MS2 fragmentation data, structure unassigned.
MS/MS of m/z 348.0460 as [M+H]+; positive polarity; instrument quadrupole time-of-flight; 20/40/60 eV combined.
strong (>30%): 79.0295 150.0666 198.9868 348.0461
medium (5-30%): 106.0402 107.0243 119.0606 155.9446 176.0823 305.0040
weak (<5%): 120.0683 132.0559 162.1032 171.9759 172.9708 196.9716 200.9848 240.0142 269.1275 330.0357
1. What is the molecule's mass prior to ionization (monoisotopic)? 347.0382
2. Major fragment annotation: 198.9868 C7H8BrN2+; 150.0666 C7H8N3O+; 79.0295 C4H3N2+
3. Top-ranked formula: C14H14BrN5O
4. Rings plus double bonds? 10
5. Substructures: amide, aniline nitrogen, pyridine, piperazine, aryl bromide
6. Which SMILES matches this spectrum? O=C(c1cnccn1)N1CCN(c2ccc(Br)cn2)CC1
